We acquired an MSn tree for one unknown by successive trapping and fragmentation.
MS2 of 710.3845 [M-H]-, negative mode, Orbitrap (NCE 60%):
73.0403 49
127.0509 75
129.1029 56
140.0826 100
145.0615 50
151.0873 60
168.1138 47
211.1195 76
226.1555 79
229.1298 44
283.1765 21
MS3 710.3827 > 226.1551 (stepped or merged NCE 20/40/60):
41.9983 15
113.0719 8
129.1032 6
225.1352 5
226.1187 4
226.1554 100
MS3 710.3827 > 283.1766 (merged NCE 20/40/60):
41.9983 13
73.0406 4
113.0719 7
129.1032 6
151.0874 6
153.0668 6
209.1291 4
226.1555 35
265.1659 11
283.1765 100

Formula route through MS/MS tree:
C31H52N9O10- -(C20H32N6O8)-> C11H20N3O2-
Q: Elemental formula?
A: C31H53N9O10
Q: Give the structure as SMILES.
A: CCC(C)C(NC(=O)CNC(=O)C(CC(C)C)NC(=O)C1CCCN1C(=O)CN)C(=O)NC(C)C(=O)NCC(=O)NC(CCC(N)=O)C(=O)O
Q: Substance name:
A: Gplgiagq
